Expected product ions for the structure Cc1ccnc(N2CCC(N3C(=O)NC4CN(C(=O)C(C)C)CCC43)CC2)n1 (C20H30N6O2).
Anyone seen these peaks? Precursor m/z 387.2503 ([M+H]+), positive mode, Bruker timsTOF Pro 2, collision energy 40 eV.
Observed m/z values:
122.0719 69
148.0875 18
176.1189 100
278.1871 2
387.2509 14
CCS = 182.3
